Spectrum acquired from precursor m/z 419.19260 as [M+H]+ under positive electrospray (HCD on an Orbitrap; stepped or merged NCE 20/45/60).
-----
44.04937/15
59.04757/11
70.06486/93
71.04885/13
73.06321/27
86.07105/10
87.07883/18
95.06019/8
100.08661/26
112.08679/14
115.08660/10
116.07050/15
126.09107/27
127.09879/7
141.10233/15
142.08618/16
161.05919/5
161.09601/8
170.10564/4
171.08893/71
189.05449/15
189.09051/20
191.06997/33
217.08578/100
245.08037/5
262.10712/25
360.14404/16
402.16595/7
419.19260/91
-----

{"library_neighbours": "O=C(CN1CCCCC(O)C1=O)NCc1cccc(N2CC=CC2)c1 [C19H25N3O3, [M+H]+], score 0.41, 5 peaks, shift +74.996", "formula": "C20H26N4O6", "fragments": "217.08578 C13H13O3+; 171.08893 C8H13NO3+; 70.06486 C4H8N+", "smiles": "CCc1cc(=O)oc2cc(OC(C)C(=O)NC(CCCN=C(N)N)C(=O)O)ccc12", "name": "EiM08-08824"}
